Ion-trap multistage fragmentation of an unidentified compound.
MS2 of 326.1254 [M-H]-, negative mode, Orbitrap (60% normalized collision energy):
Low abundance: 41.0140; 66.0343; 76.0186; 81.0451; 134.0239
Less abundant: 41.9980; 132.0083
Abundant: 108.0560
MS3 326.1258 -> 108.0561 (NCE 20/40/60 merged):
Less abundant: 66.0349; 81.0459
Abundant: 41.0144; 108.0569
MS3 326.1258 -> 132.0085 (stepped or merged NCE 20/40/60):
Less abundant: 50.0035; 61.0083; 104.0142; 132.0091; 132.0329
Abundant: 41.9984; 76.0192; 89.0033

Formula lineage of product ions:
C16H16N5O3- -(C11H10N2O3)-> C5H6N3-
C16H16N5O3- -(C9H14N4O)-> C7H2NO2-
Formula	C16H17N5O3
Smiles	O=C(Nc1ccc2c(c1)OCO2)N1CC(n2cc(C3CC3)nn2)C1
